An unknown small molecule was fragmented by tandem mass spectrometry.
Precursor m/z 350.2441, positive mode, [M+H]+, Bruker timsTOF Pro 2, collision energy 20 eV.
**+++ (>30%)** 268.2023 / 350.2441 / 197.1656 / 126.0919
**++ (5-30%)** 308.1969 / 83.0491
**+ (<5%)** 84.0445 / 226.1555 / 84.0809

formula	C19H31N3O3
smiles	CC1CC1C(=O)N(C)C1CCCN(C(=O)C2CCC(=O)N2C(C)C)C1
